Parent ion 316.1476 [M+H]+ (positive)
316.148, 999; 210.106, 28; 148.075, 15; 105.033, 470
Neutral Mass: 315.1405
Formula: C17H21N3OS
Fragments: 105.033 C7H5O+
Smiles: CC(C)c1cnc(N2CCN(C(=O)c3ccccc3)CC2)s1
Instrument: Orbitrap ID-X
Collision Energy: NCE 20%
